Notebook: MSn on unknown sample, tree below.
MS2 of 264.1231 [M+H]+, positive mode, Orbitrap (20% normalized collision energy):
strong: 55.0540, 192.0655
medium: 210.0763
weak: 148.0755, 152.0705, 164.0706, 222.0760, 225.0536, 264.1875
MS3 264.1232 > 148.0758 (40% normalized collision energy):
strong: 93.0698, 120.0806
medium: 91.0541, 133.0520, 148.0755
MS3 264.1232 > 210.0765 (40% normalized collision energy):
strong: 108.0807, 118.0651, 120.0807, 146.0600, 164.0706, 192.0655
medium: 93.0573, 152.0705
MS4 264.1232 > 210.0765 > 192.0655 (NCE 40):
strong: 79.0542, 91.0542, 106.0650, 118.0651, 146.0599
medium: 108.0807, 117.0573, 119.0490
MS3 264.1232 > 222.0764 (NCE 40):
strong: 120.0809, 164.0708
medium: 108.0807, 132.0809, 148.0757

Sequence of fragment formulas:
C14H18NO4+ -(C5H8O3)-> C9H10NO+
C14H18NO4+ -(C4H6)-> C10H12NO4+ -(H2O)-> C10H10NO3+
C14H18NO4+ -(C3H6)-> C11H12NO4+
Best-fit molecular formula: C14H17NO4
Connectivity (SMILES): Cc1ccc(C(=O)O)cc1NC(=O)COCC1CC1
Title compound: 3-[2-(cyclopropylmethoxy)acetamido]-4-methylbenzoic acid
